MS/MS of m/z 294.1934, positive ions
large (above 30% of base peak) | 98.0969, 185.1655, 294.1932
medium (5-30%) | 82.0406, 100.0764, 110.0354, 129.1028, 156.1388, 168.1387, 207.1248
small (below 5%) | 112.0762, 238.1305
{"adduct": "[M+H]+", "candidate_formulas": "C13H28ClN3O2 (-3.0 ppm), C14H23N5O2 (+3.2 ppm), C13H27NO6 (+7.8 ppm), C11H27N5O2S (-8.3 ppm); 9 CHNOPSFCl formulas within 10 ppm", "formula": "C14H23N5O2", "precursor_ion": "C14H24N5O2+", "fragments": "207.1248 C10H15N4O+; 185.1655 C10H21N2O+; 156.1388 C9H18NO+; 129.1028 C6H13N2O+; 110.0354 C4H4N3O+; 100.0764 C5H10NO+; 98.0969 C6H12N+; 82.0406 C3H4N3+", "neutral_losses": "C4H9NO (morpholine) to 207.1248", "diagnostic_ions": "100.0764 = methylene-morpholinium", "rdbe": "6", "smiles": "CCC1CN(C(=O)Cc2nc[nH]n2)CC1N1CCOCC1", "instrument": "Bruker timsTOF Pro 2", "collision_energy": "stepped 20/40/60 eV", "ccs": "163.5"}
